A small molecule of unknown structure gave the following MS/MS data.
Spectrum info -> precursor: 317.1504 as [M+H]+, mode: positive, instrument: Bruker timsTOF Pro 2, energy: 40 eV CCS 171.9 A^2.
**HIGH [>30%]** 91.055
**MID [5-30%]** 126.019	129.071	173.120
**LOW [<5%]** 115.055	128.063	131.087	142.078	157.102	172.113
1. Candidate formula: C17H20N2O4
2. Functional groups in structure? amide; alcohol; methoxy; benzene ring; piperidine
3. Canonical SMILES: COc1cc(C(=O)N2CCCC(CO)(c3ccccc3)C2)on1
